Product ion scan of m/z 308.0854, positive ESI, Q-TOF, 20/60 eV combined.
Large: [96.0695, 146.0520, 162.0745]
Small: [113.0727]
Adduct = [M+H-H2O]+
Neutral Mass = 325.0896
Candidate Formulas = C14H16FN3O3S (-2.9 ppm), C17H12FN3O3 (+7.4 ppm), C8H18F3N3O5S (-10.0 ppm); 65 CHNOPSFCl formulas within 10 ppm
Formula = C14H16FN3O3S
Fragments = 146.0520 C10H7F+
Groups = alcohol; sulfonamide; benzene ring; pyrrolidine; pyrazole; aryl fluoride
Smiles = Cn1nccc1S(=O)(=O)N1CC(O)CC1c1ccc(F)cc1
Name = 5-(4-fluorophenyl)-1-[(1-methyl-1H-pyrazol-5-yl)sulfonyl]pyrrolidin-3-ol
